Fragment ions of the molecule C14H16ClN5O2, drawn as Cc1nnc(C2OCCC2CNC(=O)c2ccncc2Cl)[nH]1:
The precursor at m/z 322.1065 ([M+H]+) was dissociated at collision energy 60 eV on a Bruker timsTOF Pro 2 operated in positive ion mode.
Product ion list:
strong (>30%): 111.995 [C5H3ClN+] 139.990 [C6H3ClNO+] 136.087 [C7H10N3+] 84.984
medium (5-30%): 78.034 [C5H4N+] 96.056 [C4H6N3+] 95.061 [C5H7N2+] 83.049 [C5H7O+] 97.063 134.072 [C7H8N3+] 135.079 148.088 76.018 [C5H2N+]
Ion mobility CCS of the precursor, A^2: 172.2
